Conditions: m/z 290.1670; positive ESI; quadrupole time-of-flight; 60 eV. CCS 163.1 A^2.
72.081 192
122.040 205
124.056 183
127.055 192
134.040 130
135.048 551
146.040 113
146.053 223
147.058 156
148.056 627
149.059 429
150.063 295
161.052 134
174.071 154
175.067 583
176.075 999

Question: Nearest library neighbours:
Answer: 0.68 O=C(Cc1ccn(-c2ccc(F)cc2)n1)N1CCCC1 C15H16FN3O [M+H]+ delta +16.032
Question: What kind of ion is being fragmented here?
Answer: [M+H]+
Question: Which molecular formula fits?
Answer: C16H20FN3O
Question: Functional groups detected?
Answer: amide, aniline nitrogen, nitrile, benzene ring, pyrrolidine, aryl fluoride
Question: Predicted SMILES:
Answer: CC(C)C(Nc1ccc(F)cc1C#N)C(=O)N1CCCC1
